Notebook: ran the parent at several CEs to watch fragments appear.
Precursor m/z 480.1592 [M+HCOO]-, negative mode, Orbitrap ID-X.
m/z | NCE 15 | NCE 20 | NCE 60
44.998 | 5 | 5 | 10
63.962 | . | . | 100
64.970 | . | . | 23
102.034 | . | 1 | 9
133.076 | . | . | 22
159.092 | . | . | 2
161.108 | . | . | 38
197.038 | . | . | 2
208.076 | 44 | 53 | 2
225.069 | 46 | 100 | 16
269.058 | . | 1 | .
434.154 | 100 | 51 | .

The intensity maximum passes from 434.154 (C24H24N3O3S-) at low energy to 63.962 (O2S-) at high energy.
Fragments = 434.154 C24H24N3O3S-, 161.108 C10H13N2-, 133.076 C8H9N2-, 64.970 HO2S-, 63.962 O2S-
Formula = C24H25N3O3S
Smiles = Cc1ccc(N2CCCS2(=O)=O)cc1NC(=O)NC(c1ccccc1)c1ccccc1
